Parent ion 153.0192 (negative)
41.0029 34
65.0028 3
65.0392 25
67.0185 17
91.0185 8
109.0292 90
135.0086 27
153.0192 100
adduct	[M-H]-
neutral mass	154.0266
candidate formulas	C5H8F2OS (+0.5 ppm), C7H6O4 (-0.9 ppm)
formula	C7H6O4
np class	Shikimates and Phenylpropanoids / Phenolic acids (C6-C1) / Simple phenolic acids
name	2,6-DIHYDROXYBENZOIC ACID
smiles	O=C(O)c1c(O)cccc1O
reported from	Olea europaea
instrument	Orbitrap ID-X
collision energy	merged NCE 20/30/60
